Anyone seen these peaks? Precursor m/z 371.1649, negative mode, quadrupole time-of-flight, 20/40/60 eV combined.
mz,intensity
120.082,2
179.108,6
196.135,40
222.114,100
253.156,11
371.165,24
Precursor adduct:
[M-H]-
Identify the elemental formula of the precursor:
C17H27N2O5S-
Dominant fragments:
253.156 C13H21N2O3-; 222.114 C12H16NO3-; 196.135 C11H18NO2-
Empirical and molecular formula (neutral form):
C17H28N2O5S
What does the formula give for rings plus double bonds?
5
Structure, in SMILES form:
CN(C(=O)NC(C(=O)O)C(C1CCC1)C1CCC1)C1CCS(=O)(=O)C1
